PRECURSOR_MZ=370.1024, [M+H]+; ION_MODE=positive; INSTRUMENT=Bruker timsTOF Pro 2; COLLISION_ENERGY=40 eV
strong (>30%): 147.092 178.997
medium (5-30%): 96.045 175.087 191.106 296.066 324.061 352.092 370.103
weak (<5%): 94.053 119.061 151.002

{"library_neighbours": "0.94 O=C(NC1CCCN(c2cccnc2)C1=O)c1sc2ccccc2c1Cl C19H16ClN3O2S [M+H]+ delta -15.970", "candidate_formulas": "C13H16ClN7O4 (-0.3 ppm), C19H16FN3O2S (+1.1 ppm), C13H22Cl2FN5S (-1.6 ppm), C12H21Cl2N5O4 (-5.2 ppm), C16H17F6NS (-9.4 ppm); 128 CHNOPSFCl formulas within 10 ppm", "formula": "C19H16FN3O2S", "neutral_losses": "H2O (water) to 352.092", "name": "5-fluoro-N-[2-oxo-1-(pyridin-3-yl)piperidin-3-yl]-1-benzothiophene-2-carboxamide", "smiles": "O=C(NC1CCCN(c2cccnc2)C1=O)c1cc2cc(F)ccc2s1"}
